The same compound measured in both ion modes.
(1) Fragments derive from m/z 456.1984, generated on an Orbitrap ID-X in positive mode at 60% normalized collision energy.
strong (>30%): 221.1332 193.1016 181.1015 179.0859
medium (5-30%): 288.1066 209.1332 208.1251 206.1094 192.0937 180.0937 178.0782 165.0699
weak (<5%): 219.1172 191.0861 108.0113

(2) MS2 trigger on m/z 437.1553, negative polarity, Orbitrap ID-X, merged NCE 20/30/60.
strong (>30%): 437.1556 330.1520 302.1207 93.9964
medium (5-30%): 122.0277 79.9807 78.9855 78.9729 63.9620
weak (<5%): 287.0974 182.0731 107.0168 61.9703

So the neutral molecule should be 438.1646 from 456.1984 as [M+NH4]+, 438.1626 from 437.1553 as [M-H]-.
Formula	C21H30N2O4S2
Fragments	from the [M-H]- precursor, 330.1520 C19H24NO2S-; 302.1207 C17H20NO2S-; 122.0277 C3H8NO2S-; 93.9964 CH4NO2S-; 78.9855 CH3O2S-
Class	Benzenoids > Benzene and substituted derivatives > Biphenyls and derivatives
Smiles	N(CC(C)c1ccc(-c2ccc(CCNS(C)(=O)=O)cc2)cc1)S(=O)(=O)C(C)C
Name	Mibampator
